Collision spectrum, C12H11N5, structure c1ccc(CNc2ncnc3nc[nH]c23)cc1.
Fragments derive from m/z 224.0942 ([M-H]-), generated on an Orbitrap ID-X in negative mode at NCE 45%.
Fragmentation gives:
# Intense (> 30 %)
133.0389 [C5H3N5-]
# Moderate (5–30 %)
132.0312 [C5H2N5-]
# Faint (≤ 5 %)
106.0281
